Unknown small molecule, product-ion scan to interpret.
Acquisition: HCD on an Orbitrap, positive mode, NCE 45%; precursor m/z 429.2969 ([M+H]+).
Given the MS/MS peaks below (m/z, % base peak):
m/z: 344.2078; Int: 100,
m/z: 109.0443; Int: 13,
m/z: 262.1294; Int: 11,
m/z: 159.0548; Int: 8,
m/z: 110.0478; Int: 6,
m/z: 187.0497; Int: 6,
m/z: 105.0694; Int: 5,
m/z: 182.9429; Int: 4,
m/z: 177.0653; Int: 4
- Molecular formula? C23H36N6O2
- Structure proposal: CC1CN(C2CCCCC2)c2nc3c(c(=O)n(CCN4CCCCC4)c(=O)n3C)n2C1
